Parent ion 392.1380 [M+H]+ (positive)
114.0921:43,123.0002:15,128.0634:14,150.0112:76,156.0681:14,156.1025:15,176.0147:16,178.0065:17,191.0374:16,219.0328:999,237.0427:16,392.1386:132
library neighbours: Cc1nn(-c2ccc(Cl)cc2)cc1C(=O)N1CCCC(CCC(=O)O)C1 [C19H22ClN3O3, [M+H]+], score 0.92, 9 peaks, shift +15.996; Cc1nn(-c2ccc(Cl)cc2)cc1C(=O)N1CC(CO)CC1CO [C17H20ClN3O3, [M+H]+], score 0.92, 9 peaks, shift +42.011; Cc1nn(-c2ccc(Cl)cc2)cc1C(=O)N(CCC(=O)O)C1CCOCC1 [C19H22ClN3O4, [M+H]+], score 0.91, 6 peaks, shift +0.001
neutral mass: 391.1299
candidate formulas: C12H22ClN9O2S (+0.4 ppm), C11H20F3N5O7 (-1.9 ppm), C19H22ClN3O4 (+2.1 ppm), C10H21ClF3N9S (+6.6 ppm), C13H27ClFN3O5S (-9.4 ppm); 124 CHNOPSFCl formulas within 10 ppm
formula: C19H22ClN3O4
fragments: 219.0328 C11H8ClN2O+; 114.0921 C6H12NO+
smiles: Cc1nn(-c2ccc(Cl)cc2)cc1C(=O)N(CCC(=O)O)CC1CCCO1
instrument: Bruker timsTOF Pro 2
collision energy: stepped 20/40/60 eV
ccs: 196.8
